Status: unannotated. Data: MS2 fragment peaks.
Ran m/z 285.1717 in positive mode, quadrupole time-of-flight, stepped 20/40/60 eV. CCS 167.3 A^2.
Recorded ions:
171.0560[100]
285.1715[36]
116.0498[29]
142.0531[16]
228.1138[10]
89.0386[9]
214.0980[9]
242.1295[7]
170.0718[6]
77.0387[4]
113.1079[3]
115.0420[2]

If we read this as [M+H]+, the neutral should be 285.1717 - 1.0073 = 284.1644 Da.
Within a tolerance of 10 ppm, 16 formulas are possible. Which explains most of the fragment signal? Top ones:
C8H22ClFN8 +1.5 ppm, 66%
C16H20N4O +2.5 ppm, 100%
C8H24N6O3S +4.8 ppm, 26%
C9H17FN10 +7.9 ppm, 35%
On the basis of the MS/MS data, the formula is C16H20N4O (+2.5 ppm; 9 rings and double bonds).
Interpretation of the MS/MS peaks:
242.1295 C14H16N3O+, loss of C2H5N
228.1138 C13H14N3O+, loss of C3H7N
214.0980 C12H12N3O+, loss of C4H9N
171.0560 C10H7N2O+, loss of C6H14N2
170.0718 C10H8N3+, loss of C6H13NO
142.0531 C9H6N2+, loss of C7H15N2O
77.0387 C6H5+, loss of C10H16N4O; phenyl
Explained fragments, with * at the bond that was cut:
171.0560 *C(=O)c1ccn(-c2ccccc2)n1
142.0531 *c1ccn(-c2ccccc2)n1
77.0387 *c1ccccc1
Correct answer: CC1CN(C)CCN1C(=O)c1ccn(-c2ccccc2)n1 with formula C16H20N4O
Note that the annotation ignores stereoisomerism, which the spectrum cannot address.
